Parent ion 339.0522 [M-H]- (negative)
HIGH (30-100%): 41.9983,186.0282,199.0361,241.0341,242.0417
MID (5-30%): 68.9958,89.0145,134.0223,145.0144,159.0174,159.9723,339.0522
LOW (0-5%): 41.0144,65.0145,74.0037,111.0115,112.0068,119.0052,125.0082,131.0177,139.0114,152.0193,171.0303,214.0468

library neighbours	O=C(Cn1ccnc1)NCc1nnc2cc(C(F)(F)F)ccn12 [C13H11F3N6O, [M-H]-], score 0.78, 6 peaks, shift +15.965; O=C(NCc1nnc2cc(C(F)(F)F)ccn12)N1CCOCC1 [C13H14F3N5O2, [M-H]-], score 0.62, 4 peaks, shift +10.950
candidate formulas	C10H10FN8O3P (-0.8 ppm), C12H8N10OS (-2.5 ppm), C14H11F3N4OS (-3.2 ppm), C14H16F4OS2 (+4.7 ppm); 56 CHNOPSFCl formulas within 5 ppm
formula	C14H11F3N4OS
fragments	68.9958 CF3-; 41.9983 CNO-
rdbe	10
smiles	FC(F)(F)c1ccn2c(CNC(=O)Cc3ccsc3)nnc2c1
instrument	Orbitrap ID-X, MSn scans merged into one pseudo-MS2
collision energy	stepped or merged NCE 20/30/40/60
